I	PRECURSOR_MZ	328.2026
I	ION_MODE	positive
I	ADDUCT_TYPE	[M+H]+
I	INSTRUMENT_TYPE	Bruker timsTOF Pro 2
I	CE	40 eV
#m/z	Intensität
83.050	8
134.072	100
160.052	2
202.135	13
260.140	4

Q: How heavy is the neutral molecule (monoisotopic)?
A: 327.1947
Q: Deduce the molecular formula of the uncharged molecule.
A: C19H25N3O2
Q: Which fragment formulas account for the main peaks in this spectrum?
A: 260.140 C14H18N3O2+; 202.135 C12H16N3+; 134.072 C7H8N3+; 83.050 C5H7O+
Q: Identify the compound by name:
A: N-(1-cyclopentyl-1H-1,3-benzodiazol-2-yl)-2-(oxan-4-yl)acetamide
Q: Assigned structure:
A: O=C(CC1CCOCC1)Nc1nc2ccccc2n1C1CCCC1
